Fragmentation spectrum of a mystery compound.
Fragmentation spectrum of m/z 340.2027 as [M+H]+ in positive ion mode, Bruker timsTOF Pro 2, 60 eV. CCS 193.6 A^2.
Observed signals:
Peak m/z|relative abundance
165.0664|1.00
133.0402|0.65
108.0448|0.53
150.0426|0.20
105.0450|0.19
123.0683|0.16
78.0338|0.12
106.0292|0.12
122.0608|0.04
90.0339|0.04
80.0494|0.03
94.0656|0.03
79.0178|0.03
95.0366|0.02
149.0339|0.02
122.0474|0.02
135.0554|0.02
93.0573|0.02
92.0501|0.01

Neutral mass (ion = [M+H]+): 340.2027 - 1.0073 = 339.1954 Da.
Taking C20H25N3O2 from the 29 candidates at 10 ppm (+2.2 ppm error, RDBE 10).
Peak-by-peak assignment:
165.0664 C8H9N2O2+, loss of C12H17N
150.0426 C7H6N2O2+, loss of C13H20N
133.0402 C7H5N2O+, loss of C13H21NO
123.0683 C7H9NO+, loss of C13H17N2O
108.0448 C6H6NO+, loss of C14H20N2O
105.0450 C6H5N2+, loss of C14H21NO2
78.0338 C5H4N+, loss of C15H22N2O2
Matched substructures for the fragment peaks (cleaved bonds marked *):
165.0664 *C(=O)NCc1ccc(OC)nc1
150.0426 *Oc1ccc(CNC(*)=O)cn1
133.0402 *C(=O)NCc1ccc(*)nc1
123.0683 *Cc1ccc(OC)nc1
Our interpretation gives N-[(6-methoxypyridin-3-yl)methyl]-4-(2-methylphenyl)piperidine-1-carboxamide (C20H25N3O2): c1cc(OC)ncc1CNC(=O)N1CCC(c2ccccc2C)CC1
